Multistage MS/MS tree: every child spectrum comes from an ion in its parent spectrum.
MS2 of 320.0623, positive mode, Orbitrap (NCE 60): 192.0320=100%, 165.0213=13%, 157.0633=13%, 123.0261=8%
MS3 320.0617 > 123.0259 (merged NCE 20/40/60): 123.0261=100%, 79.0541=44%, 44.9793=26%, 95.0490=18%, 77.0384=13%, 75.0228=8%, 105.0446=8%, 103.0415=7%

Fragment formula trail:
C15H15ClN3OS+ -(C8H8ClN3O)-> C7H7S+
- Precursor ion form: [M+H]+
- Give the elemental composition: C15H14ClN3OS
- Identify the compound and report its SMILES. OC(CCNc1ncnc2ccc(Cl)cc12)c1ccsc1
